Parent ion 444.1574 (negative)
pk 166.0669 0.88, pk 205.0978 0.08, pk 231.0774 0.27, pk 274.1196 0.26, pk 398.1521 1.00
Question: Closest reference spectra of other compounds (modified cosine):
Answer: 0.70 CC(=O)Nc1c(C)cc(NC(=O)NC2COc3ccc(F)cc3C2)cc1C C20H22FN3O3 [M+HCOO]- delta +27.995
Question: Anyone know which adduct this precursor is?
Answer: [M+HCOO]-
Question: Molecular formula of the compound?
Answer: C21H22FN3O4
Question: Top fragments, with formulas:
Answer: 398.1521 C21H21FN3O4-, 231.0774 C12H11N2O3-, 166.0669 C9H9FNO-
Question: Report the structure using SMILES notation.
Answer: c1cc(F)cc2c1CN(C(=O)NCC(=O)NC1CCOc3ccccc31)CCO2
Question: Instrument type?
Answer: Bruker timsTOF Pro 2
Question: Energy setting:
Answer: 20 eV
Question: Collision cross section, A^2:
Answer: 278.3
